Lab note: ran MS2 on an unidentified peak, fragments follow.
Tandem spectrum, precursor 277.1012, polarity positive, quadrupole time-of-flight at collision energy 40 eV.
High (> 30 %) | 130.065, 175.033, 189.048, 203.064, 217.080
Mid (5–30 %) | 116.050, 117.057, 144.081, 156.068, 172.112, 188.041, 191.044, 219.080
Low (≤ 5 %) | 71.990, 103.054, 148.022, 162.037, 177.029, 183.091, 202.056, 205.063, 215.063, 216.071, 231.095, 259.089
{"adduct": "[M+H]+", "formula": "C14H16N2O2S", "smiles": "c1(C(C)C)ccc(-n2ccnc2SCC(=O)O)cc1"}
